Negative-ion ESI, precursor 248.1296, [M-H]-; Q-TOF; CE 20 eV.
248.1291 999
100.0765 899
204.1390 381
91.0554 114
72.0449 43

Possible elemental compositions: C14H19NO3 (+1.5 ppm), C11H20FNO4 (-3.1 ppm), C9H20ClN5O (+5.0 ppm), C12H16FN5 (-8.4 ppm); 8 CHNOPSFCl formulas within 10 ppm
Determine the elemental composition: C14H19NO3
Predicted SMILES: CCC(C)C(=O)NCCc1cccc(C(=O)O)c1
